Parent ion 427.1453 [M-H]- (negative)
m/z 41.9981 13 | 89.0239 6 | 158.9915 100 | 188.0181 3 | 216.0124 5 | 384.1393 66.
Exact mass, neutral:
428.1530
Which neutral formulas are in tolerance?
C22H25F4O2P (-0.6 ppm), C18H25FN4O5S (-0.9 ppm), C22H30Cl2O4 (+1.1 ppm), C18H31ClF2N2OS2 (-2.0 ppm); 102 CHNOPSFCl formulas within 5 ppm
What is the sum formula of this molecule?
C18H25FN4O5S
Which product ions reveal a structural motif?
41.9981 = cyanate
Best-matching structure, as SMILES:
NC(=O)N1CCCC(CNC(=O)C2CC(O)CN2S(=O)(=O)c2ccc(F)cc2)C1
Which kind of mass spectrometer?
Orbitrap ID-X
CE:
NCE 20
